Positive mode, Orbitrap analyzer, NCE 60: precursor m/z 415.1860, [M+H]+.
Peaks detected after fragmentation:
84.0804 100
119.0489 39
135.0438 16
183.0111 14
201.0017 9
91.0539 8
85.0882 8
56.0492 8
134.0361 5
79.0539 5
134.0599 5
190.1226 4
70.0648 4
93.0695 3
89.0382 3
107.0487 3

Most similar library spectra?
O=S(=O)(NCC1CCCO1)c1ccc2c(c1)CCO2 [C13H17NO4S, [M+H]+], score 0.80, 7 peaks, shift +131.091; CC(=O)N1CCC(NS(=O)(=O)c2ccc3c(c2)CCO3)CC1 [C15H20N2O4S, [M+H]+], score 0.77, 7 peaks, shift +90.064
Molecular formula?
C20H28F2N2O3S
Which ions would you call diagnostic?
84.0804 = tetrahydropyridinium (piperidine type)
SMILES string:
Cc1ccc(S(=O)(=O)N2CCCCC2)cc1C(=O)NCC1CCC(F)(F)CC1
